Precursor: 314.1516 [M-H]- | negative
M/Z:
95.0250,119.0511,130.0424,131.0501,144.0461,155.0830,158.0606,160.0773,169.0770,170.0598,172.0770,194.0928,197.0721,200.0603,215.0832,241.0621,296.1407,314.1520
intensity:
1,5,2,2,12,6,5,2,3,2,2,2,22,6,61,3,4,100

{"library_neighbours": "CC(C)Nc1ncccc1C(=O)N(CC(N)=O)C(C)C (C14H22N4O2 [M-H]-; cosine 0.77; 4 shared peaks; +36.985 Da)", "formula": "C17H21N3O3", "precursor_ion": "C17H20N3O3-", "fragments": "215.0832 C12H11N2O2-; 200.0603 C11H8N2O2-; 197.0721 C12H9N2O-; 155.0830 C7H11N2O2-; 144.0461 C9H6NO-", "groups": "amide; benzene ring", "smiles": "CC(C)CNC(=O)CNC(=O)Cc1cc(-c2ccccc2)on1", "instrument": "Bruker timsTOF Pro 2", "collision_energy": "20 eV", "ccs": "182.7"}
